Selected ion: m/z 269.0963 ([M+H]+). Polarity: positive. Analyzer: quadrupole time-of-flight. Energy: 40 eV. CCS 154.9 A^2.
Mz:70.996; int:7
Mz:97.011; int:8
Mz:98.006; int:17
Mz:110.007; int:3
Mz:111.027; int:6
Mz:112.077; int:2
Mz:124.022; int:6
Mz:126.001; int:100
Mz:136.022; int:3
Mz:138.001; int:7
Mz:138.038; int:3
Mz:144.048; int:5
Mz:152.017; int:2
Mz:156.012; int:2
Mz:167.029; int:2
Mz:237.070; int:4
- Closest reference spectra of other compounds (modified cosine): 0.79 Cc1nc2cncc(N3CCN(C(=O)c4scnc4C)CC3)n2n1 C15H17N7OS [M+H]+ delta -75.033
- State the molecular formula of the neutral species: C12H16N2O3S
- Deduced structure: n1csc(C(=O)N2CCOCC23CC3)c1COC
- Molecule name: 4-[4-(methoxymethyl)-1,3-thiazole-5-carbonyl]-7-oxa-4-azaspiro[2.5]octane
